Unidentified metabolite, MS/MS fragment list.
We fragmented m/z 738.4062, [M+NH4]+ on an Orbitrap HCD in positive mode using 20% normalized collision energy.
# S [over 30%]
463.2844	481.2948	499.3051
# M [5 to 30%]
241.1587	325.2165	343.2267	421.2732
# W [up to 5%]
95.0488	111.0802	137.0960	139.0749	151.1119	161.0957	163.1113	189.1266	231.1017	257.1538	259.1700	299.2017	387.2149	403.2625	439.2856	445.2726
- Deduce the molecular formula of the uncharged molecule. C38H56O13
- Known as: Arvenin I
- Candidate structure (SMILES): CC(=O)OC(C)(C)C=CC(=O)C(C)(O)C1C(O)CC2(C)C3CC=C4C(CC(OC5OC(CO)C(O)C(O)C5O)C(=O)C4(C)C)C3(C)C(=O)CC12C
- It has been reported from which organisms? Citrullus colocynthis, Iberis umbellata
